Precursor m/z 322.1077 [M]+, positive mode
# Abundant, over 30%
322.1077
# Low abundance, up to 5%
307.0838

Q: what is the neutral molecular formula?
C19H16NO4+
What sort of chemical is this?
Alkaloids and derivatives / Protoberberine alkaloids and derivatives
Biosynthesis-based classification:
Alkaloids > Tyrosine alkaloids
Structure, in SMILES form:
O(C)c1cc2c(cc1O)CC[n+]1cc3c4c(ccc3cc1-2)OCO4
Molecule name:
Groenlandicine
In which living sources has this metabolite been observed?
Coptis trifolia, Coptis japonica
Instrument:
Orbitrap ID-X
CE:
NCE 20
